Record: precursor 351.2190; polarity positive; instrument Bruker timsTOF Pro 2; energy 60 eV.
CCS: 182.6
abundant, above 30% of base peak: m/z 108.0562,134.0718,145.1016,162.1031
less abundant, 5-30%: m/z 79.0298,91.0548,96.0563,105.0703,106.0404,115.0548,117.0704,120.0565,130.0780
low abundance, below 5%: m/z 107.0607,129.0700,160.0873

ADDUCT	[M+H]+
NEUTRAL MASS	350.2107
PRECURSOR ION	C21H27N4O+
FRAGMENTS	162.1031 C9H12N3+; 145.1016 C11H13+; 134.0718 C7H8N3+
DIAGNOSTIC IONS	91.0548 = benzyl/tropylium
FORMULA	C21H26N4O
RDBE	11
GROUPS	amide; aniline nitrogen; benzene ring; piperidine; pyrimidine
SMILES	O=C(Cc1ccc2c(c1)CCCC2)NC1CCCN(c2ncccn2)C1
NAME	N-[1-(pyrimidin-2-yl)piperidin-3-yl]-2-(5,6,7,8-tetrahydronaphthalen-2-yl)acetamide
